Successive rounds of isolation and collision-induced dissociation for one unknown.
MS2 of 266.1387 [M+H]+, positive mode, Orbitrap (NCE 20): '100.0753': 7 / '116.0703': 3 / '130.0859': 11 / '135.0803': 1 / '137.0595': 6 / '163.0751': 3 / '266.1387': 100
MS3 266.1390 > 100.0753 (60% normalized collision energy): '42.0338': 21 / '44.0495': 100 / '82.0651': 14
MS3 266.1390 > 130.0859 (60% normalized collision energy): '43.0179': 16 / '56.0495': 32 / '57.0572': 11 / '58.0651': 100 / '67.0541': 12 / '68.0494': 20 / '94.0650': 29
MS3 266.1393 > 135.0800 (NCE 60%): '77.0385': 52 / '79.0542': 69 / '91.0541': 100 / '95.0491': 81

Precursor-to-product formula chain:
C14H20NO4+ -(C9H10O3)-> C5H10NO+
C14H20NO4+ -(C8H8O2)-> C6H12NO2+
C14H20NO4+ -(C5H9NO3)-> C9H11O+
formula	C14H19NO4
smiles	c12ccc(OC)cc1CC(CN1CC(O)C(O)C1)O2
